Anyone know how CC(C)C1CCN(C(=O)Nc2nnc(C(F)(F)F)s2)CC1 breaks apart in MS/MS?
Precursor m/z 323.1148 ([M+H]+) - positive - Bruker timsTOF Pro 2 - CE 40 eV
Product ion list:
197.9756 (7) | 195.9794 (100) | 175.9733 (9) | 154.1232 (97) | 137.0962 (8) | 128.1441 (36) | 126.1284 (15) | 112.1129 (53) | 112.0762 (53) | 109.1015 (15) | 98.0971 (35) | 98.0606 (9) | 97.1012 (6) | 84.0811 (9) | 83.0856 (18) | 69.0701 (72)
